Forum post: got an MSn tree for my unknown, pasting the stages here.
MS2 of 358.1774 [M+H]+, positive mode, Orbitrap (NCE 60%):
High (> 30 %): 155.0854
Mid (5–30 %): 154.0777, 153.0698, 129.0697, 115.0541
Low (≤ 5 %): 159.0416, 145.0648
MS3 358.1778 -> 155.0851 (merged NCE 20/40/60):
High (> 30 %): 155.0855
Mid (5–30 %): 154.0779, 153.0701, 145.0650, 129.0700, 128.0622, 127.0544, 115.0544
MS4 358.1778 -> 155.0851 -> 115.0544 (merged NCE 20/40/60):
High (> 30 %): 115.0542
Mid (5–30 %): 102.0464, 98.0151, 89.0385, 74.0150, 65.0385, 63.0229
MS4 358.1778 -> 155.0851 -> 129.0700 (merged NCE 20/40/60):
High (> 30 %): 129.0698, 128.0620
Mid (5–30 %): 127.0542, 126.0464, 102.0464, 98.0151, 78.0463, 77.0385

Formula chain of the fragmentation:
C22H23F3N+ -(C10H12F3N)-> C12H11+ -(C3H4)-> C9H7+
C22H23F3N+ -(C10H12F3N)-> C12H11+ -(C2H2)-> C10H9+
Identify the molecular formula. C22H22F3N. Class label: Benzenoids / Naphthalenes. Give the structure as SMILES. CC(NCCCc1cccc(C(F)(F)F)c1)c1cccc2ccccc12. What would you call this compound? Cinacalcet.
